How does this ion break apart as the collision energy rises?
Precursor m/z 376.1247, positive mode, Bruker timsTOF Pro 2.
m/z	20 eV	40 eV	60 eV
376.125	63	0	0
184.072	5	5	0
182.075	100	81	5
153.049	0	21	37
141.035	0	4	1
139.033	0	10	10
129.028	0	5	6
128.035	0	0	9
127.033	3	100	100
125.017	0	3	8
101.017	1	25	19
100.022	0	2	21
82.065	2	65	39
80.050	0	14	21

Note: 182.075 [C8H12N3S+] is the top peak at low CE, replaced by 127.033 [C5H7N2S+] once the energy is high.
- So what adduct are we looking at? [M+H]+
- Can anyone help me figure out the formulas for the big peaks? 182.075 C8H12N3S+, 153.049 C7H9N2S+, 139.033 C6H7N2S+, 127.033 C5H7N2S+, 101.017 C3H5N2S+, 82.065 C5H8N+, 80.050 C5H6N+
- What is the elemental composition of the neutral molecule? C17H18FN5O2S
- Translate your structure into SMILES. Fc1ccc(OCc2noc(CN3CCN(c4nccs4)CC3)n2)cc1
